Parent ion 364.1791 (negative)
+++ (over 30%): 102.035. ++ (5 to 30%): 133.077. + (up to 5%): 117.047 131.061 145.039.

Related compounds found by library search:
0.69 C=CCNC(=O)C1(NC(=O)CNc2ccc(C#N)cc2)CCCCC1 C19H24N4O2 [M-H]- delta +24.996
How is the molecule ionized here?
[M-H]-
So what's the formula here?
C20H23N5O2
Elucidated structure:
CC(C)NC(=O)c1cnn2c1CC(CNC(=O)c1ccc(C#N)cc1)CC2
Instrument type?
Bruker timsTOF Pro 2
Which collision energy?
60 eV
CCS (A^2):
187.8
